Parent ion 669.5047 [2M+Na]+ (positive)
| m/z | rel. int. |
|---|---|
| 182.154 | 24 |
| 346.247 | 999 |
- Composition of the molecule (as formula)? C18H33N3O2
- Label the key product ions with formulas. 346.247 C18H33N3NaO2+
- What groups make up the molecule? amide, tertiary amine, piperidine
- Annotated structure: CCN(CC(=O)NCC1(N2CCCCC2)CCOCC1)C1CC1
- Instrument: Bruker timsTOF Pro 2
- Which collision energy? stepped 20/40/60 eV
- CCS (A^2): 271.5
